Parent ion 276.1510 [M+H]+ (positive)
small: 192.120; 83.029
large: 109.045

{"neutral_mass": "275.1434", "formula": "C15H18FN3O", "fragments": "109.045 C7H6F+", "name": "(cyclopropylmethyl)[(4-fluorophenyl)methyl][(5-methyl-1,3,4-oxadiazol-2-yl)methyl]amine", "smiles": "Cc1nnc(CN(Cc2ccc(F)cc2)CC2CC2)o1", "instrument": "Bruker timsTOF Pro 2", "collision_energy": "40 eV", "ccs": "162.8"}
